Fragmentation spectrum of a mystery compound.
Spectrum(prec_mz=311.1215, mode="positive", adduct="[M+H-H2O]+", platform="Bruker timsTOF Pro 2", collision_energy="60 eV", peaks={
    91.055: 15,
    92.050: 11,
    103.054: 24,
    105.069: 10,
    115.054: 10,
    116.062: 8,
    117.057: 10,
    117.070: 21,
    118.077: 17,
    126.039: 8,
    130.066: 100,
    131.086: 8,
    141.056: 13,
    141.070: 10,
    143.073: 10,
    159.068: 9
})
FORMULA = C18H20N2O2S
GROUPS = amide; benzene ring; pyridine
SMILES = Cc1ccc(S(=O)CC(=O)NC2(c3ccccc3)CCC2)nc1
